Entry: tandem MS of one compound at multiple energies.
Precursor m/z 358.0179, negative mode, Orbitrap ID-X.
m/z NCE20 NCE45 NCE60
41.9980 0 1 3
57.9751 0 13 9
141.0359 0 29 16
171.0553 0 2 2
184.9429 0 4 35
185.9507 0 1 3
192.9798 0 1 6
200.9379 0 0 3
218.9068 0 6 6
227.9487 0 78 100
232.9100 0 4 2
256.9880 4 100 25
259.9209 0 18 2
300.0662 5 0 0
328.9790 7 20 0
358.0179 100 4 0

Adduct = [M-H]-
Fragments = 328.9790 C12H9Cl2N3O2S-; 184.9429 C7HCl2NO-
Formula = C14H15Cl2N3O2S
Smiles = CCOc1c(Cl)cc(C(=O)Nc2nnc(C(C)C)s2)cc1Cl
